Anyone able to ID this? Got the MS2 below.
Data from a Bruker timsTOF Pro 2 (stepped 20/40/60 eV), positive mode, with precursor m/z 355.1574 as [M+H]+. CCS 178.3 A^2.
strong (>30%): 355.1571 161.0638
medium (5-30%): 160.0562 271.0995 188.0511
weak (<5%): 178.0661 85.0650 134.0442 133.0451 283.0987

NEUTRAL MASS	354.1492
PRECURSOR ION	C19H20FN4O2+
FRAGMENTS	271.0995 C14H12FN4O+, 188.0511 C11H7FNO+, 161.0638 C10H8FN+, 160.0562 C10H7FN+, 85.0650 C5H9O+
FORMULA	C19H19FN4O2
RDBE	12
GROUPS	amide; benzene ring; pyridine; pyrazole; aryl fluoride
SMILES	Cc1cc(C(=O)Nc2cnn(CC3CCCO3)c2)c2ccc(F)cc2n1
NAME	7-fluoro-2-methyl-N-{1-[(oxolan-2-yl)methyl]-1H-pyrazol-4-yl}quinoline-4-carboxamide
